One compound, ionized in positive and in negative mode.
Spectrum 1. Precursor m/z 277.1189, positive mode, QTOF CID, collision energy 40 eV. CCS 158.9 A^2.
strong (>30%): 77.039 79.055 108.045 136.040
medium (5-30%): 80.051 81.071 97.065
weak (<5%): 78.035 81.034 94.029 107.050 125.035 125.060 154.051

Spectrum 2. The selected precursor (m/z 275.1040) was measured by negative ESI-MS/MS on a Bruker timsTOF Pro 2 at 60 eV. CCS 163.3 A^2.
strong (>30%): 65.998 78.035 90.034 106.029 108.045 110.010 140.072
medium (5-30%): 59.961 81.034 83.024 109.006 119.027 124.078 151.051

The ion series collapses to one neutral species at 276.1116 from 277.1189 as [M+H]+; 276.1113 from 275.1040 as [M-H]-.
formula: C14H16N2O4
fragments: from the [M-H]- precursor, 140.072 C7H10NO2-, 108.045 C6H6NO-, 90.034 C6H4N-, 78.035 C5H4N-, 65.998 C3NO-
smiles: O=C(NC1CC(C(=O)O)C2CC12)c1ncoc1C1CC1
